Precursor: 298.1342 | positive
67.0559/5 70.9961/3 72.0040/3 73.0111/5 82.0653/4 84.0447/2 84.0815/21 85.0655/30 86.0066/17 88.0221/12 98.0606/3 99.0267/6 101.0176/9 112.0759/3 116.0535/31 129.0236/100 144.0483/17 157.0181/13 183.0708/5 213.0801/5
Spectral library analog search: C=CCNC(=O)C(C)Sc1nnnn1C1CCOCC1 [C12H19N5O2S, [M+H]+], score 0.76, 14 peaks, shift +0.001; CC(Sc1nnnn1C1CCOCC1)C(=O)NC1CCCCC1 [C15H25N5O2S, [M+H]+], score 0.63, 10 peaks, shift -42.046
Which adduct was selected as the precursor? [M+H]+
Anyone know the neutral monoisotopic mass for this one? 297.1259
State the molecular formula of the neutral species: C12H19N5O2S
Exercise: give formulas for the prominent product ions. 129.0236 C3H5N4S+, 116.0535 C5H10NS+, 86.0066 C3H4NS+, 85.0655 C5H9O+, 84.0815 C5H10N+
Record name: N-cyclopropyl-2-{[1-(oxan-4-yl)-1H-1,2,3,4-tetrazol-5-yl]sulfanyl}propanamide
Predicted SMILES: CC(Sc1nnnn1C1CCOCC1)C(=O)NC1CC1
Instrument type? Bruker timsTOF Pro 2
Which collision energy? 40 eV
